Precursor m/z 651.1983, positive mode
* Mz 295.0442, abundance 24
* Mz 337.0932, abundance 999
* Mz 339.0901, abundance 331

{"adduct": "[2M+Na]+", "formula": "C14H19ClN2O4", "instrument": "Bruker timsTOF Pro 2", "collision_energy": "20/40/60 eV combined", "ccs": "247.7"}
